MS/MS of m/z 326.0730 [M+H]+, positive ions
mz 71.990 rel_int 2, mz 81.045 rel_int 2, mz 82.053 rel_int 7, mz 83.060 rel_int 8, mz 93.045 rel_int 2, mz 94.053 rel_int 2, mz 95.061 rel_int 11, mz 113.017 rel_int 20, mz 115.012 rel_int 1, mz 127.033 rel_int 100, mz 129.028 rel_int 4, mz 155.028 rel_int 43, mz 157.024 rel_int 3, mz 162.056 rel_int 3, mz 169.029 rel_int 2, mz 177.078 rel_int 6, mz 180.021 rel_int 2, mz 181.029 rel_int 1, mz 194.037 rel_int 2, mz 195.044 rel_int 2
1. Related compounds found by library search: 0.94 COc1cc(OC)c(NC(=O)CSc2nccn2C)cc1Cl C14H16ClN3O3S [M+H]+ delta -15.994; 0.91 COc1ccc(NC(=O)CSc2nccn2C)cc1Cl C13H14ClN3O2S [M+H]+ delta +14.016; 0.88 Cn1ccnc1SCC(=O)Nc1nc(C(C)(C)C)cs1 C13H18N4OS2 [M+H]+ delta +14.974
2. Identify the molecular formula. C14H16ClN3O2S
3. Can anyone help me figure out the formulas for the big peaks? 155.028 C6H7N2OS+; 127.033 C5H7N2S+; 113.017 C4H5N2S+
4. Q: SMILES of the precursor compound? COc1cc(Cl)c(C)cc1NC(=O)CSc1nccn1C
5. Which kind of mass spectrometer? Bruker timsTOF Pro 2
6. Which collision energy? 40 eV
7. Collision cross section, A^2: 179.8
